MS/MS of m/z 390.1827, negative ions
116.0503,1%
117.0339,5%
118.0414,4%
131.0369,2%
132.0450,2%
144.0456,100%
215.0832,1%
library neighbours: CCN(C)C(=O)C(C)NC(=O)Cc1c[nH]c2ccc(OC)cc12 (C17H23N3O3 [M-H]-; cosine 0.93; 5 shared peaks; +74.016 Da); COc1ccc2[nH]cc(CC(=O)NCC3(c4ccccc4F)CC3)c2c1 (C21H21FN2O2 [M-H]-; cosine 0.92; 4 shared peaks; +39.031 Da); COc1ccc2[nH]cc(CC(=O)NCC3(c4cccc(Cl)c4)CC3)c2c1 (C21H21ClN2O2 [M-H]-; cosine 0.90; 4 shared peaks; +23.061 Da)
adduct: [M-H]-
formula: C23H25N3O3
smiles: COc1ccc2[nH]cc(CC(=O)NC3CCN(Cc4ccc(C)cc4)C3=O)c2c1
instrument: Bruker timsTOF Pro 2
collision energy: 60 eV
ccs: 191.1
